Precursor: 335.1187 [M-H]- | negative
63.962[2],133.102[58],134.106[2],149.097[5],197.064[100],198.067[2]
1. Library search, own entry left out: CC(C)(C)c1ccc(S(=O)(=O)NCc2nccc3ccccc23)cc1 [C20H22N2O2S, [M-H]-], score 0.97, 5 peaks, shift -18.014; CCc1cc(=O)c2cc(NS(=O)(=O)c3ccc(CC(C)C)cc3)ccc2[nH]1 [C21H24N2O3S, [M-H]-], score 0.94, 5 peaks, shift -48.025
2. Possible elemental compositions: C10H23F2N2O6P (-0.6 ppm), C15H20N4O3S (+1.1 ppm), C11H20N4O8 (-6.4 ppm); 63 CHNOPSFCl formulas within 10 ppm
3. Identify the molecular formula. C15H20N4O3S
4. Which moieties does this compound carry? amide, sulfonamide, benzene ring, pyrazole
5. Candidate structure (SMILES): Cc1[nH]nc(C(N)=O)c1NS(=O)(=O)c1ccc(CC(C)C)cc1
6. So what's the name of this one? 5-methyl-4-[4-(2-methylpropyl)benzenesulfonamido]-1H-pyrazole-3-carboxamide
7. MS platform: Bruker timsTOF Pro 2
8. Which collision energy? 40 eV
9. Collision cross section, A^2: 178.4
